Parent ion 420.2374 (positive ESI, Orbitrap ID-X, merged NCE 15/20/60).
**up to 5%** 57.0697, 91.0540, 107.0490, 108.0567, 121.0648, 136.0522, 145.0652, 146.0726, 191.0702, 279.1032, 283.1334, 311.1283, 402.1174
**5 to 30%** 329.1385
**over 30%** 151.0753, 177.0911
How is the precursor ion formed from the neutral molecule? [M+NH4]+. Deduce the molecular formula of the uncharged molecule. C23H30O6. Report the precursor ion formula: C23H34NO6+. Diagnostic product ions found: 107.0490 = hydroxybenzyl; 57.0697 = butyl cation. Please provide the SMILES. C(C)(C)(C)OC(=O)COc1cccc(C(O)CCc2ccc(OC)c(OC)c2)c1.
